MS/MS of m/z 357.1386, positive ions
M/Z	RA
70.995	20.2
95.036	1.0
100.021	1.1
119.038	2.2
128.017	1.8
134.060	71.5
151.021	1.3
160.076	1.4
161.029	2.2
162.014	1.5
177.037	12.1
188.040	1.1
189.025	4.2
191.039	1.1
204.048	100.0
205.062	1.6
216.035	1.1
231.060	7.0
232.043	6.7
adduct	[M+H]+
neutral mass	356.1307
formula	C18H20N4O2S
fragments	232.043 C12H10NO2S+, 231.060 C12H11N2OS+, 204.048 C11H10NOS+
smiles	COc1ccc(-c2nc(CC(=O)NCCCn3ccnc3)cs2)cc1
instrument	Bruker timsTOF Pro 2
collision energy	60 eV
ccs	267.9
